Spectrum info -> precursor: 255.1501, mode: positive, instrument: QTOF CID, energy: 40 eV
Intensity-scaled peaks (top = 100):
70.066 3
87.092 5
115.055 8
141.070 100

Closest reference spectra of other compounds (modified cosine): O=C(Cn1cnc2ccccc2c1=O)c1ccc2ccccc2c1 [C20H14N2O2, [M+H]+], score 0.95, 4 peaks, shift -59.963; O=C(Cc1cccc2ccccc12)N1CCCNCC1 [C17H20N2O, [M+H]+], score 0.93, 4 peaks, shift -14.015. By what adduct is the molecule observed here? [M+H]+. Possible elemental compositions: C13H19FN2O2 (-0.9 ppm), C16H18N2O (+3.6 ppm), C15H23ClO (-3.6 ppm), C8H22N4O3S (+6.1 ppm), C11H24FO3P (-7.4 ppm); 14 CHNOPSFCl formulas within 10 ppm. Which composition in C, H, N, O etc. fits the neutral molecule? C16H18N2O. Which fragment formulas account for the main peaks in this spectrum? 141.070 C11H9+, 87.092 C4H11N2+, 70.066 C4H8N+. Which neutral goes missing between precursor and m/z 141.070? C5H10N2O. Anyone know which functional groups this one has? amide; secondary amine; benzene ring; pyrrolidine. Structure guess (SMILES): O=C(Cc1cccc2ccccc12)NC1CCNC1.
